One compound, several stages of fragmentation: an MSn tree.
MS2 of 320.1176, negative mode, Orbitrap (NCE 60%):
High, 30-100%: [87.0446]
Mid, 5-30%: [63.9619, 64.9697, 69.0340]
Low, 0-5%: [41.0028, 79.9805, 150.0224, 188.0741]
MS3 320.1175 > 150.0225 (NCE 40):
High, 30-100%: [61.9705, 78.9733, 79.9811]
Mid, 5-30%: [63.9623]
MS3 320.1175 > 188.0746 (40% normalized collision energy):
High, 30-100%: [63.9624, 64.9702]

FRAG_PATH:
C13H22NO6S- -(C9H14O3)-> C4H8NO3S-
C13H22NO6S- -(C5H8O4)-> C8H14NO2S-
1. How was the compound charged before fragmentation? [M-H]-
2. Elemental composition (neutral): C13H23NO6S
3. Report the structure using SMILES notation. CC(C)(C(=O)O)C1(O)CCN(S(=O)(=O)C2CCOC2)CC1
